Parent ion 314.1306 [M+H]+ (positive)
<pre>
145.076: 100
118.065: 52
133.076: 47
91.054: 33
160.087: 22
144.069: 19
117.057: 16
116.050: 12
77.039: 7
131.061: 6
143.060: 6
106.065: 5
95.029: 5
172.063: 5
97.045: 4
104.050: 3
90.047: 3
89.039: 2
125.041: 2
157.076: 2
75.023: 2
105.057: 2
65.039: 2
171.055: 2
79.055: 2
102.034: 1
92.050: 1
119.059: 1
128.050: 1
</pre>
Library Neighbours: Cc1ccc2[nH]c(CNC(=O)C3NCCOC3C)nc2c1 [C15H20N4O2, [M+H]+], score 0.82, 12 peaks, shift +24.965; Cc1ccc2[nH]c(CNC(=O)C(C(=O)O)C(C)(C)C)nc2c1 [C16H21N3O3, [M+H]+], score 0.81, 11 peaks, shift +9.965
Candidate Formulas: C11H22Cl2FN5 (-1.0 ppm), C17H16FN3O2 (+2.1 ppm), C12H17ClFN7 (+4.9 ppm); 35 CHNOPSFCl formulas within 10 ppm
Formula: C17H16FN3O2
Precursor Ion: C17H17FN3O2+
Fragments: 160.087 C9H10N3+; 145.076 C9H9N2+; 144.069 C9H8N2+; 133.076 C8H9N2+; 118.065 C8H8N+; 117.057 C8H7N+; 116.050 C8H6N+; 91.054 C7H7+
Smiles: Cc1ccc2[nH]c(CNC(=O)COc3ccccc3F)nc2c1
Instrument: Bruker timsTOF Pro 2
Collision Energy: 60 eV
Ccs: 177.2
